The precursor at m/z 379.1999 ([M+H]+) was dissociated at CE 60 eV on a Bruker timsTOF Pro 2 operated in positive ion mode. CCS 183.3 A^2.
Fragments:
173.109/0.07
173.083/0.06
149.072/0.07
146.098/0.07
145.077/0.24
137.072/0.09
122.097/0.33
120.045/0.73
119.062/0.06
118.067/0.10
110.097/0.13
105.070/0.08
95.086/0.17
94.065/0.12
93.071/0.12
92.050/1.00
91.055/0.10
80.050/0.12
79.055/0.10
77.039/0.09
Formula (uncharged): C19H22N8O. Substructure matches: amide; aniline nitrogen; pyridine; pyrrolidine. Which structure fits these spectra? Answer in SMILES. Cc1cnccc1C(=O)NCC12CCCC1CN(c1ccc3nnnn3n1)C2.
